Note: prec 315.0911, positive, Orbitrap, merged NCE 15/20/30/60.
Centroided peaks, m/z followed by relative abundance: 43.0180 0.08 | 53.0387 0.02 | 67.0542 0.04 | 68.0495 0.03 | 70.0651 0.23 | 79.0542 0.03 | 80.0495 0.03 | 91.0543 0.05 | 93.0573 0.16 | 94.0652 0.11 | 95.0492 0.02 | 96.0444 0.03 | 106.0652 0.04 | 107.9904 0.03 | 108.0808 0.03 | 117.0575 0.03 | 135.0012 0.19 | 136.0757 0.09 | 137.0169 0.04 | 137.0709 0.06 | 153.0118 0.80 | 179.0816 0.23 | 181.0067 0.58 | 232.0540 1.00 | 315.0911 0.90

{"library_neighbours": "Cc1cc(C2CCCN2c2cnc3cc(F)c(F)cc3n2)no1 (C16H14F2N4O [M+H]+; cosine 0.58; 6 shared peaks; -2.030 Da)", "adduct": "[M+H]+", "candidate_formulas": "C15H14N4O2S (+0.2 ppm), C14H16ClFN2O3 (+1.5 ppm), C10H18O11 (-3.5 ppm); 29 CHNOPSFCl formulas within 5 ppm", "formula": "C15H14N4O2S", "diagnostic_ions": "70.0651 = pyrrolinium (proline/pyrrolidine immonium)", "smiles": "Cc1cc(C2CCCN2C(=O)c2nc3cccnc3s2)no1"}
